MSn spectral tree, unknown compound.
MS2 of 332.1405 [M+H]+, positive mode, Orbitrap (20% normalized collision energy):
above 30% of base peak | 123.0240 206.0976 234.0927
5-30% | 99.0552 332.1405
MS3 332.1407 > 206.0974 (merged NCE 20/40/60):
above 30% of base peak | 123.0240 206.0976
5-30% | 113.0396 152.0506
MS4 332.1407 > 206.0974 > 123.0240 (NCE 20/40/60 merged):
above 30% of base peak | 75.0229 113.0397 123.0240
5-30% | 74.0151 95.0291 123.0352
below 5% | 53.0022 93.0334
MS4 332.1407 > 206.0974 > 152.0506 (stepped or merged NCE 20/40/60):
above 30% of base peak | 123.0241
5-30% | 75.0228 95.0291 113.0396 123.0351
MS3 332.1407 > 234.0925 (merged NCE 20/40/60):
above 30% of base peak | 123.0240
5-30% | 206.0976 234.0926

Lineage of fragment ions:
C17H19FN3O3+ -(C5H6N2O2)-> C12H13FNO+ -(C5H9N)-> C7H4FO+
C17H19FN3O3+ -(C5H6N2O2)-> C12H13FNO+ -(C4H6)-> C8H7FNO+
C17H19FN3O3+ -(C4H6N2O)-> C13H13FNO2+
{"formula": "C17H18FN3O3", "smiles": "n1oc(C)cc1NC(=O)C1CCN(C(=O)c2ccccc2F)CC1"}
